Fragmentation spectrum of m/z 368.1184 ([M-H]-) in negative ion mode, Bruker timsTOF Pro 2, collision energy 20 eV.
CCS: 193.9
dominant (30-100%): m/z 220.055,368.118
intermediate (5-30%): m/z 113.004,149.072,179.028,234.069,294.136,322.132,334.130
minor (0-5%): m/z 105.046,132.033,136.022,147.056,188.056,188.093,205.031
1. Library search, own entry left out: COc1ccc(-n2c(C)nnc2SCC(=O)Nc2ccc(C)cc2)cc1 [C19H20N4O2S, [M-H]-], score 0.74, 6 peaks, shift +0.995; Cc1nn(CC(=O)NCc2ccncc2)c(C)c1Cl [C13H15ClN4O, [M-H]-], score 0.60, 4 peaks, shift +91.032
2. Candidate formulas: C18H19N5O2S (-0.7 ppm), C18H16F5N3 (-2.1 ppm), C10H17F6N5O3 (+5.7 ppm), C15H21Cl2N7 (+5.8 ppm), C20H17F2N3O2 (-8.7 ppm); 90 CHNOPSFCl formulas within 10 ppm
3. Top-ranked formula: C18H19N5O2S
4. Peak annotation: 234.069 C11H12N3OS-, 220.055 C10H10N3OS-, 179.028 C8H7N2OS-, 149.072 C8H9N2O-
5. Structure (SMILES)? COc1ccc(-n2c(C)nnc2SCC(=O)NCc2cccnc2)cc1
6. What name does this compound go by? 2-{[4-(4-methoxyphenyl)-5-methyl-4H-1,2,4-triazol-3-yl]sulfanyl}-N-[(pyridin-3-yl)methyl]acetamide
